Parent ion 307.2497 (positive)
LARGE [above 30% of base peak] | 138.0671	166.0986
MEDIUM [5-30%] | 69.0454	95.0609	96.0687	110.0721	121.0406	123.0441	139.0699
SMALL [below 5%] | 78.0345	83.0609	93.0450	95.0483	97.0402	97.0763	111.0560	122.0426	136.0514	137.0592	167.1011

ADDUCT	[M+H]+
FORMULA	C17H30N4O
SMILES	c1(NC(=O)N(C)C2CCC(CC)CC2)c(C)nn(CC)c1C
INSTRUMENT	Bruker timsTOF Pro 2
COLLISION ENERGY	60 eV
CCS	186.3
